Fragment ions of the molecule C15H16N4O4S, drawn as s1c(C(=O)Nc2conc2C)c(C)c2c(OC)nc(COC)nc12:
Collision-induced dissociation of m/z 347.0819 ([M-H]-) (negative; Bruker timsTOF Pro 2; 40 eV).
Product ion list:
High (> 30 %): 162.9972	208.0312 [C9H8N2O2S-]
Mid (5–30 %): 177.0132 [C8H5N2OS-]	190.0211 [C9H6N2OS-]	216.0236 [C10H6N3OS-]	220.0308 [C10H8N2O2S-]	223.0545 [C10H11N2O2S-]	236.0262	246.0344 [C11H8N3O2S-]	247.0426
Low (≤ 5 %): 161.0174 [C8H5N2S-]	234.0341 [C10H8N3O2S-]
Collision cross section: 184.2
